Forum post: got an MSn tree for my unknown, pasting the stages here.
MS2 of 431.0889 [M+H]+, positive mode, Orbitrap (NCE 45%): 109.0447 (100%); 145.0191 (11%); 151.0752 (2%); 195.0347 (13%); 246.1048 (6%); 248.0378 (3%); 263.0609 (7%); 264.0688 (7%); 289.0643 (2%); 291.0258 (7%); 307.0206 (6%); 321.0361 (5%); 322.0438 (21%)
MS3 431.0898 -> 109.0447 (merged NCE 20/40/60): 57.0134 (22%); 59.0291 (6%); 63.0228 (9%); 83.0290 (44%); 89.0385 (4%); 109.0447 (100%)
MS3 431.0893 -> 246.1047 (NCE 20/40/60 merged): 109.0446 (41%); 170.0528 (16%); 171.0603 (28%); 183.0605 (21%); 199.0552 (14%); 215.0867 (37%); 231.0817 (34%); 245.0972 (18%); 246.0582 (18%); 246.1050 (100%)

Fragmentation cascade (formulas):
C21H20FN2O3S2+ -(C14H14N2O3S2)-> C7H6F+
Formula: C21H19FN2O3S2
Smiles: COc1ccc(-n2c(SCc3ccccc3F)nc3c(c2=O)SCC3)cc1OC
